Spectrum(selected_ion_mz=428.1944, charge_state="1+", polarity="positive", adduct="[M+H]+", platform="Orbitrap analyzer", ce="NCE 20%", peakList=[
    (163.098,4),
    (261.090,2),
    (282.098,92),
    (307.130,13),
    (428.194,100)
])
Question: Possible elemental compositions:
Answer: C22H21N9O (+0.5 ppm), C11H23F6N9O2 (-1.8 ppm), C18H34FNO5S2 (+2.1 ppm), C21H25F4N3O2 (-2.7 ppm), C14H30F4N3O5P (+2.8 ppm); 63 CHNOPSFCl formulas within 5 ppm
Question: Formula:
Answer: C22H21N9O
Question: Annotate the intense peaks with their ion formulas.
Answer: 307.130 C16H15N6O+, 163.098 C8H11N4+
Question: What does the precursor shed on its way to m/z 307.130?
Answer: C6H7N3
Question: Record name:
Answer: N-PHENYL-6-{4-[4-(PYRIMIDIN-2-YL)PIPERAZINE-1-CARBONYL]-1H-IMIDAZOL-1-YL}PYRIMIDIN-4-AMINE
Question: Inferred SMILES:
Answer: O=C(c1cn(-c2cc(Nc3ccccc3)ncn2)cn1)N1CCN(c2ncccn2)CC1
